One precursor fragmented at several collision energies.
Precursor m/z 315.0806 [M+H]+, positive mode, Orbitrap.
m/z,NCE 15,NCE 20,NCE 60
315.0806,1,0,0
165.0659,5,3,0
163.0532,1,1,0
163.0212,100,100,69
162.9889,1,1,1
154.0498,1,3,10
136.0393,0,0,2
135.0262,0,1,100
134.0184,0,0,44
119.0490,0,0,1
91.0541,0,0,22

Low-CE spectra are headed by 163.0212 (C9H7OS+); high-CE spectra are headed by 135.0262 (C8H7S+).
Major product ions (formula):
163.0212 C9H7OS+, 135.0262 C8H7S+, 134.0184 C8H6S+
Elemental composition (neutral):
C16H14N2O3S
Predicted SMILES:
Cn1cccc(C(=O)NCc2cc(-c3ccoc3)cs2)c1=O
Best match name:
N-{[4-(furan-3-yl)thiophen-2-yl]methyl}-1-methyl-2-oxo-1,2-dihydropyridine-3-carboxamide
